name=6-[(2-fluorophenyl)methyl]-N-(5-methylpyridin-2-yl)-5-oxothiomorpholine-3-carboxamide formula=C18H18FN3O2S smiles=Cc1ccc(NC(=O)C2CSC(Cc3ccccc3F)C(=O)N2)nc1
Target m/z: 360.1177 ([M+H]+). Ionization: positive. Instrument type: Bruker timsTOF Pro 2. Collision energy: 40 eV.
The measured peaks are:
| Mass | RelativeIntensity |
| :-: | :-: |
| 92.050 | 11 |
| 109.076 | 100 |
| 133.077 | 22 |
| 135.056 | 16 |
| 149.071 | 17 |
| 150.072 | 10 |
| 153.017 | 13 |
| 161.071 | 15 |
| 162.073 | 19 |
| 179.033 | 15 |
| 196.060 | 25 |
| 229.114 | 20 |
Collision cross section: 186.3
